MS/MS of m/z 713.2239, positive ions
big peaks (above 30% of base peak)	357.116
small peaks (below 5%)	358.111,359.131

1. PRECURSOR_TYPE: [2M+H]+
2. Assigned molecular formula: C18H14F2N4O2
3. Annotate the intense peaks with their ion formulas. 357.116 C18H15F2N4O2+
4. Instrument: Bruker timsTOF Pro 2
5. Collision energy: 20 eV
6. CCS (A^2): 252.0
